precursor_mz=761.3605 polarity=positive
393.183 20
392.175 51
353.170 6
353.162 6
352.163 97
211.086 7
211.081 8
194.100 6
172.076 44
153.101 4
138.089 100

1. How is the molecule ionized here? [2M+Na]+
2. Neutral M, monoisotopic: 369.1864
3. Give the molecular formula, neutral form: C18H25F2N3O3
4. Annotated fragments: 392.175 C18H25F2N3NaO3+; 153.101 C8H13N2O+; 138.089 C6H13NNaO+
5. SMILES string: CC1CCN(C(=O)NC2CCN(c3ccccc3OC(F)F)C2)C1CO
6. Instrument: Bruker timsTOF Pro 2
7. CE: 60 eV
8. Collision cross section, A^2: 257.7
